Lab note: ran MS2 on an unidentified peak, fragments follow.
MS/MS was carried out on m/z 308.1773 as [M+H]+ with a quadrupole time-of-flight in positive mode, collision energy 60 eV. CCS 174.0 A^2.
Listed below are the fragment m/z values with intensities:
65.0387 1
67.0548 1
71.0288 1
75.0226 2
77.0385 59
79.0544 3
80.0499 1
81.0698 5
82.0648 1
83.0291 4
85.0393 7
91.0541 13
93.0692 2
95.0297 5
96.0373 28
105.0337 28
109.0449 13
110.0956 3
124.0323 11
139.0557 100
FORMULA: C16H22FN3O2
GROUPS: methoxy; primary amine; urea; benzene ring; pyrrolidine; aryl fluoride
SMILES: COc1ccc(CNC(=O)N2CC(N)C3(CCC3)C2)cc1F
NAME: 8-amino-N-[(3-fluoro-4-methoxyphenyl)methyl]-6-azaspiro[3.4]octane-6-carboxamide
